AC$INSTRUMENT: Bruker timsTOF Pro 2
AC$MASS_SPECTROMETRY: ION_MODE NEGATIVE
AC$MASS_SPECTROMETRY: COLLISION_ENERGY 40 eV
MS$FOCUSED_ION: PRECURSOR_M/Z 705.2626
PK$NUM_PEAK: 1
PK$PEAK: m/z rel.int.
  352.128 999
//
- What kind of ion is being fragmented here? [2M-H]-
- What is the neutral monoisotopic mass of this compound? 353.1351
- From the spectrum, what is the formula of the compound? C17H18F3N3O2
- Annotated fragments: 352.128 C17H17F3N3O2-
